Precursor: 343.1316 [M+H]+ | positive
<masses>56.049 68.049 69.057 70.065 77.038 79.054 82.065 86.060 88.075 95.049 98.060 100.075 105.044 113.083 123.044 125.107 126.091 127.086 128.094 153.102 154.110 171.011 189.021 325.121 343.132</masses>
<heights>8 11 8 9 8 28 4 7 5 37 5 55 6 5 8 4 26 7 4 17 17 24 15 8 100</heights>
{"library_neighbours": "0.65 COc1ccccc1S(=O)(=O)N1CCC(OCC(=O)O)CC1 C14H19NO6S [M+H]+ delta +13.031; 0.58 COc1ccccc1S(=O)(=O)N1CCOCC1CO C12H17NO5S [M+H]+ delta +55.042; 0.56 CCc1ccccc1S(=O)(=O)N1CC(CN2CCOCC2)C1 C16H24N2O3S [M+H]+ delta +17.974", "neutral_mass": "342.1249", "candidate_formulas": "C18H18F4O2 (+0.1 ppm), C18H19ClN4O (-1.2 ppm), C15H22N2O5S (-1.8 ppm), C10H21Cl2FN8 (-2.1 ppm), C15H25ClF2O2S (+3.3 ppm); 36 CHNOPSFCl formulas within 5 ppm", "formula": "C15H22N2O5S", "diagnostic_ions": "100.075 = methylene-morpholinium; 77.038 = phenyl; 70.065 = pyrrolinium (proline/pyrrolidine immonium)", "rdbe": "6", "smiles": "COc1ccccc1S(=O)(=O)N1CC(O)C(N2CCOCC2)C1", "name": "rac-(3R,4R)-1-(2-methoxybenzenesulfonyl)-4-(morpholin-4-yl)pyrrolidin-3-ol", "instrument": "Orbitrap ID-X", "collision_energy": "merged NCE 20/30/45/60"}
